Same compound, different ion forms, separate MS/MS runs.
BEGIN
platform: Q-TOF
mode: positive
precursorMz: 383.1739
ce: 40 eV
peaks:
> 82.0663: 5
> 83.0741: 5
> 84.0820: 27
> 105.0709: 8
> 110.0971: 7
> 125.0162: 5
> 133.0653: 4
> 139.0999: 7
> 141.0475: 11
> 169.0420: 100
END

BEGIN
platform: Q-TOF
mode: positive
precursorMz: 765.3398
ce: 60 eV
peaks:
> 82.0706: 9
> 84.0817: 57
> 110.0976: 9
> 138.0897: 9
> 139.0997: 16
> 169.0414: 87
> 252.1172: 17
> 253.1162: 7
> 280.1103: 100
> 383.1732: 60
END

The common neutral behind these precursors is 382.1666 from 383.1739 as [M+H]+; 382.1663 from 765.3398 as [2M+H]+.
Q: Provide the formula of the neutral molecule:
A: C19H27ClN2O4
Q: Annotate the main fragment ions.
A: from the [2M+H]+ precursor, 383.1732 C19H28ClN2O4+; 280.1103 C15H19ClNO2+; 169.0414 C9H10ClO+; 110.0976 C7H12N+; 84.0817 C5H10N+
Q: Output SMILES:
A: CCN(CC(=O)O)C1CCN(C(=O)C(C)Oc2cc(C)ccc2Cl)CC1
